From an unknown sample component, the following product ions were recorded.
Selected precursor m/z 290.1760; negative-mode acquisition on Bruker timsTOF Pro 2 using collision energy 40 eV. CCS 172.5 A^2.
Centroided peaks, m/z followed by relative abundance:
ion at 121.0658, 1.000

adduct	[M-H]-
formula	C17H25NO3
smiles	Cc1ccc(OCCCN2CCCC(C(=O)O)C2)cc1C
name	1-[3-(3,4-dimethylphenoxy)propyl]piperidine-3-carboxylic acid
